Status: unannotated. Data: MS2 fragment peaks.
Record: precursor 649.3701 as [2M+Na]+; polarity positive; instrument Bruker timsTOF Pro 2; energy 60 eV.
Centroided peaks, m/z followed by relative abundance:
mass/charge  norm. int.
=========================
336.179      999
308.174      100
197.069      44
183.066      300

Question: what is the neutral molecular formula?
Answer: C17H23N5O
Question: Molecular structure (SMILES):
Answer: CN(Cc1nnn(CC2CCCCC2)n1)C(=O)c1ccccc1
Question: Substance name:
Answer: N-{[2-(cyclohexylmethyl)-2H-1,2,3,4-tetrazol-5-yl]methyl}-N-methylbenzamide
